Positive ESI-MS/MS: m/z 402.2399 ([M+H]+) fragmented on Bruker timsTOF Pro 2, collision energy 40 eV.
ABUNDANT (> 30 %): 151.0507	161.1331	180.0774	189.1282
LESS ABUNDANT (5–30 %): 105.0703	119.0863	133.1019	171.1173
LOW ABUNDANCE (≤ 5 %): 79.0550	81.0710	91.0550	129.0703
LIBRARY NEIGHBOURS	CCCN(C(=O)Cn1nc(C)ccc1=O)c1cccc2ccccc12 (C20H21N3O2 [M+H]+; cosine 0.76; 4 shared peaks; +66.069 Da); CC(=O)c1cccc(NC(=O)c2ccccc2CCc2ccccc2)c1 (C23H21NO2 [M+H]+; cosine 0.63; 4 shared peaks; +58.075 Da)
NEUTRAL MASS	401.2315
FORMULA	C22H31N3O4
PRECURSOR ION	C22H32N3O4+
FRAGMENTS	189.1282 C13H17O+; 180.0774 C8H10N3O2+; 171.1173 C13H15+; 161.1331 C12H17+; 151.0507 C7H7N2O2+; 133.1019 C10H13+; 119.0863 C9H11+; 105.0703 C8H9+
GROUPS	ester, amide
SMILES	CCOC(=O)C(CNC(=O)c1c(C)c(C)n[nH]c1=O)C1C2CC3CC(C2)CC1C3
